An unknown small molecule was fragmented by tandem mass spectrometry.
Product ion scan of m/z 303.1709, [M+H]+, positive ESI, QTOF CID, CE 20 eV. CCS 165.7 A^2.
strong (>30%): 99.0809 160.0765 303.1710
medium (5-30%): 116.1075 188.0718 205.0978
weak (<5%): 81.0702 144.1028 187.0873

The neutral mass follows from [M+H]+ as 303.1709 - 1.0073 = 302.1636 Da.
Entry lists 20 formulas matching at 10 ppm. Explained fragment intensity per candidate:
C10H22N8OS -0.3 ppm, 65%
C8H24FN6O3P +1.6 ppm, 98%
C17H22N2O3 +1.9 ppm, 100%
C10H19FN8O2 +7.0 ppm, 70%
Top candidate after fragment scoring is C17H22N2O3 at +1.9 ppm with RDBE 8.
Fragment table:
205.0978 C11H13N2O2+, loss of C6H10O
188.0718 C11H10NO2+, loss of C6H13NO
187.0873 C11H11N2O+, loss of C6H12O2
160.0765 C10H10NO+, loss of C7H13NO2
116.1075 C6H14NO+, loss of C11H9NO2
99.0809 C6H11O+, loss of C11H12N2O2
Fragment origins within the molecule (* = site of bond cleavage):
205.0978 *NC(=O)C1CC(=O)N(C)c2ccccc21
188.0718 *C(=O)C1CC(=O)N(C)c2ccccc21
160.0765 *C1CC(=O)N(C)c2ccccc21
116.1075 *NC(C)C1CCCO1
ID: CC(NC(=O)C1CC(=O)N(C)c2ccccc21)C1CCCO1  FORMULA: C17H22N2O3
